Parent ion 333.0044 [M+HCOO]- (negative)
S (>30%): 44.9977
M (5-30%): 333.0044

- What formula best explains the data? C11H10Cl2N2O3
- Functional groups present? alcohol, benzene ring, pyrrolidine, aryl chloride
- Resolved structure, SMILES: OC1CN(c2nc3cc(Cl)cc(Cl)c3o2)CC1O
- Compound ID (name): 1-(5,7-dichloro-1,3-benzoxazol-2-yl)pyrrolidine-3,4-diol
- Which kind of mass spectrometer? Orbitrap ID-X
- Energy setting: 15% (normalized)
